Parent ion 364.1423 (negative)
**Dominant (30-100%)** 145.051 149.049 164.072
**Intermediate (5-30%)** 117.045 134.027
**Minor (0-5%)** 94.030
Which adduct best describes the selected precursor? [M-H]-
What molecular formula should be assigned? C19H19N5O3
What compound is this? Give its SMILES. COc1ccc2c(c1)N(C(=O)C(C)n1nnc(-c3ccccc3)n1)CCO2
Instrument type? Bruker timsTOF Pro 2
Collision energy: 20/40/60 eV combined
CCS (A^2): 183.4
